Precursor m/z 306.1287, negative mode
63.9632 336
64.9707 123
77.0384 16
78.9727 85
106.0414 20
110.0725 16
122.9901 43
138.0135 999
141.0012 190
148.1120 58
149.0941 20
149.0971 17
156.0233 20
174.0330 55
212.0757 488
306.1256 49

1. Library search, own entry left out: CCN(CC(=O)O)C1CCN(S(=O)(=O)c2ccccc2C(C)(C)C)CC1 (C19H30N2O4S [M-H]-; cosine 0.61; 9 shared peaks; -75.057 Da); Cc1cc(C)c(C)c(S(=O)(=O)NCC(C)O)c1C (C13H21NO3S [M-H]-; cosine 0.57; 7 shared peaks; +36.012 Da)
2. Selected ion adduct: [M-H]-
3. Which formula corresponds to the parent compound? C15H21N3O2S
4. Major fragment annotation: 212.0757 C10H14NO2S-, 141.0012 C6H5O2S-, 78.9727 HNO2S-, 64.9707 HO2S-, 63.9632 O2S-
5. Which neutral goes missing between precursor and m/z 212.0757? C5H6N2
6. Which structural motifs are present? sulfonamide, benzene ring, pyrazole
7. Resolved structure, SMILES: Cn1cc(CNS(=O)(=O)c2ccccc2C(C)(C)C)cn1
8. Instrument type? Bruker timsTOF Pro 2
9. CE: 40 eV
10. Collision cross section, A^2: 173.8
